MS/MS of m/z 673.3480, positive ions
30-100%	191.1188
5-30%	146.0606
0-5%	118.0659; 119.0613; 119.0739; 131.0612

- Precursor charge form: [2M+H]+
- What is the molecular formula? C18H20N6O
- Annotate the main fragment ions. 191.1188 C11H15N2O+; 146.0606 C9H8NO+
- Molecular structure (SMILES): CN(C)C(=O)Cc1ccc(NCc2nnnn2-c2ccccc2)cc1
- Instrument: Bruker timsTOF Pro 2
- CE: 60 eV
- Collision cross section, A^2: 254.4
